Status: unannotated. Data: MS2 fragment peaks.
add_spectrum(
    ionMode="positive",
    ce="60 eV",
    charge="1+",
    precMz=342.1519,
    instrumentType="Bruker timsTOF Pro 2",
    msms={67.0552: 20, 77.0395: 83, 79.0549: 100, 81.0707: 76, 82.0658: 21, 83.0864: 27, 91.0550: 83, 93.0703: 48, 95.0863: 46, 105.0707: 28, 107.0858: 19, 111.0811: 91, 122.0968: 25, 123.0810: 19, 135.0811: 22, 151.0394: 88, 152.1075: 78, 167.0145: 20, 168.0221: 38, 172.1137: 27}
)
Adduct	[M+H]+
Formula	C17H21F2NO4
Smiles	c1ccc(C(=O)N2CCC3(CCCOC3)C2)c(OC(F)F)c1OC
